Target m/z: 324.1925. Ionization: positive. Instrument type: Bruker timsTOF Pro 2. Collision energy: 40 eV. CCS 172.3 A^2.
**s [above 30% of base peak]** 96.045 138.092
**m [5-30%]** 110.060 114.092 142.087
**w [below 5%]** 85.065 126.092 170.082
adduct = [M+H]+
formula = C16H25N3O4
smiles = CCCc1nc(C)c(CNC(=O)CN2CCCCC(O)C2=O)o1
name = 2-(3-hydroxy-2-oxoazepan-1-yl)-N-[(4-methyl-2-propyl-1,3-oxazol-5-yl)methyl]acetamide
